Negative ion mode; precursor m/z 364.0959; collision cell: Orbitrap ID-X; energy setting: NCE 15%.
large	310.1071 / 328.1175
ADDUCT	[M+Cl]-
NEUTRAL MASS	329.1263
PRECURSOR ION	C18H19ClNO5-
FRAGMENTS	328.1175 C18H18NO5-; 310.1071 C18H16NO4-
NEUTRAL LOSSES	ClH (hydrogen chloride) to 328.1175
FORMULA	C18H19NO5
RDBE	10
CLASS	Hydroxycinnamic acids and derivatives
GROUPS	amide, phenol, alcohol, methoxy, benzene ring
NAME	N-Feruloyloctopamine
SMILES	COc1cc(C=CC(=O)NCC(O)c2ccc(O)cc2)ccc1O
